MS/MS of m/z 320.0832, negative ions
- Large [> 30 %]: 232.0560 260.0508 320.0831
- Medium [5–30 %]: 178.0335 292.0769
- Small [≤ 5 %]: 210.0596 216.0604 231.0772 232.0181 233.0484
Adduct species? [M-H]-
What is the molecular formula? C13H15N5O3S
Assign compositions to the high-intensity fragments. 210.0596 C10H12NO2S-; 178.0335 C9H8NOS-
What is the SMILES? COC(=O)c1c(NC(=O)Cn2cnnn2)sc2c1CCCC2
Instrument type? Bruker timsTOF Pro 2
Energy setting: 20 eV
